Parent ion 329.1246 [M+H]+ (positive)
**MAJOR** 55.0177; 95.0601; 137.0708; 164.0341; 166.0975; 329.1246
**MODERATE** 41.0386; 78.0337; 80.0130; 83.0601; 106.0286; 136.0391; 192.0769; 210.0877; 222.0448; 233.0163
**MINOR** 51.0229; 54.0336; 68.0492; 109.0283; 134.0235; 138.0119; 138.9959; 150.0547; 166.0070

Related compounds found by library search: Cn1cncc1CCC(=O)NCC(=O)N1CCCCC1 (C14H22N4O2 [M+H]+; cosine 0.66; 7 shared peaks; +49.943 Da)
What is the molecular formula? C16H16N4O4
Annotate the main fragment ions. 166.0975 C8H12N3O+, 164.0341 C8H6NO3+, 137.0708 C7H9N2O+, 136.0391 C7H6NO2+, 95.0601 C5H7N2+, 83.0601 C4H7N2+, 55.0177 C3H3O+, 41.0386 C3H5+
What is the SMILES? O=C(Nc1ccc2c(c1)OCO2)N1CC(c2nc(C3CC3)no2)C1
Which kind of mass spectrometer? Orbitrap ID-X, MSn scans merged into one pseudo-MS2
CE: merged NCE 20/30/40/60
